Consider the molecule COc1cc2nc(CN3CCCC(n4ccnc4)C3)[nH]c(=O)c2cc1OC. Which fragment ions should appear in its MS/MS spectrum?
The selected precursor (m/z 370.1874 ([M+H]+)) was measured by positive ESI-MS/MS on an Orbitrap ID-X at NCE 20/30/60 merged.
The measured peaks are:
96.081 38
189.066 24
190.050 14
192.065 21
219.076 33
233.092 3
302.150 100
370.187 7
